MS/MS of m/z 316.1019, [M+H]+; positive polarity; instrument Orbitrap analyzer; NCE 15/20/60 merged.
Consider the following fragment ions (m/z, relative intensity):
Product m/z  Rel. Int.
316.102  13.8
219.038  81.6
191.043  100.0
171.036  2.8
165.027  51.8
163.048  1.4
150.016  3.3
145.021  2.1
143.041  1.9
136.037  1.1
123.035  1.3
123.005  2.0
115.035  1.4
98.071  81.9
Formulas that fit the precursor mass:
C12H12F3N5O2 (+1.0 ppm), C10H23ClN3O2PS (+2.9 ppm), C15H11F2N5O (+4.6 ppm); 23 CHNOPSFCl formulas within 5 ppm
Which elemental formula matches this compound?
C12H12F3N5O2
Please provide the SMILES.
C(F)(F)(F)c1ccc(=O)n(C(C)C(=O)Nc2cc(C)[nH]n2)n1
